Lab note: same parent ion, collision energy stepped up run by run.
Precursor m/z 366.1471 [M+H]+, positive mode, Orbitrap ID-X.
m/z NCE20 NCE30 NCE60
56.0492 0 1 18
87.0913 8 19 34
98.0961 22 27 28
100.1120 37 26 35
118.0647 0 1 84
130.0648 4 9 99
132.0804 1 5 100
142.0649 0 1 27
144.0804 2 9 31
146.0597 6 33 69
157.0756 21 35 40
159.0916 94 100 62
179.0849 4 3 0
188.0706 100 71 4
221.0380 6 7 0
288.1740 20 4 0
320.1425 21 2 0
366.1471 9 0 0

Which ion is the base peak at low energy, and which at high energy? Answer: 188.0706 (C11H10NO2+) and 132.0804 (C9H10N+), respectively.
Question: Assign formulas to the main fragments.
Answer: 320.1425 C16H22N3O2S+; 188.0706 C11H10NO2+; 159.0916 C10H11N2+; 157.0756 C10H9N2+; 144.0804 C10H10N+; 142.0649 C10H8N+; 132.0804 C9H10N+; 130.0648 C9H8N+
Question: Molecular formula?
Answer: C17H23N3O4S
Question: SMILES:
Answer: CC1CCN(S(=O)(=O)NC(Cc2c[nH]c3ccccc23)C(=O)O)CC1
